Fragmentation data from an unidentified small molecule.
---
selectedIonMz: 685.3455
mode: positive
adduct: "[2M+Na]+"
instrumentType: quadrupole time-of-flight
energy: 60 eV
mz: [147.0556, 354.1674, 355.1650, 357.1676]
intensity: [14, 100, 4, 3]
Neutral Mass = 331.1784
Precursor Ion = C38H50N2NaO8+
Fragments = 354.1674 C19H25NNaO4+
Formula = C19H25NO4
Rdbe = 8
Groups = carboxylic acid; amide; phenol; benzene ring
Smiles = CC(Cc1cccc(O)c1)NC(=O)C12CCC(C(=O)O)(CC1)CC2
